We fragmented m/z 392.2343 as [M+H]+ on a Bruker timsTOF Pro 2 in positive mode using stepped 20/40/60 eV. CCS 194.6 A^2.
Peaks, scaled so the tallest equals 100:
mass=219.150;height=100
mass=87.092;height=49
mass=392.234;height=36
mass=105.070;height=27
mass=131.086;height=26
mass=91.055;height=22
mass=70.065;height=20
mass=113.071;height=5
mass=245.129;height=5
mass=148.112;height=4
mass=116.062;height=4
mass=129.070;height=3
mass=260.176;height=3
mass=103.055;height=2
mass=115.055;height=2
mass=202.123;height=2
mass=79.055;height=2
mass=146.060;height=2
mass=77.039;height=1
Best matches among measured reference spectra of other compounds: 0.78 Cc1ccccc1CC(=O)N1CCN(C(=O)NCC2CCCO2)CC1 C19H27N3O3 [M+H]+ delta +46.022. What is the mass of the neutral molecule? 391.2260. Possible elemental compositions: C11H28F3N9O3 (+0.8 ppm), C24H29N3O2 (+2.7 ppm), C21H33ClF3N (+4.2 ppm), C18H34ClN3O4 (+8.3 ppm); 44 CHNOPSFCl formulas within 10 ppm. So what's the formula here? C24H29N3O2. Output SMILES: O=C(NC1CCN(C(=O)CCc2ccccc2)C1)NC1CCC1c1ccccc1.
